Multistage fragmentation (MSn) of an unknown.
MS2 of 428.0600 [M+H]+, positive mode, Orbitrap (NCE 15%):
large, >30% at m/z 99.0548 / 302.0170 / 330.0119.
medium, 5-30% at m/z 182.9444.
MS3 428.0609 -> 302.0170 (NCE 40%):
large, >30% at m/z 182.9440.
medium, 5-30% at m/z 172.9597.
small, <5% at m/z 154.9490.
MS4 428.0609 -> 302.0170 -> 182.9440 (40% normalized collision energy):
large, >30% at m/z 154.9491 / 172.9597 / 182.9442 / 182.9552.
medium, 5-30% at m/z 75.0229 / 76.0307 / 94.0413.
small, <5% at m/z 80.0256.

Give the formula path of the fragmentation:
C20H19BrN3O3+ -(C5H6N2O2)-> C15H13BrNO+ -(C8H9N)-> C7H4BrO+
1. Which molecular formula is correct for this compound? C20H18BrN3O3
2. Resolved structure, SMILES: Cc1cc(NC(=O)C(Cc2ccccc2)NC(=O)c2cccc(Br)c2)no1
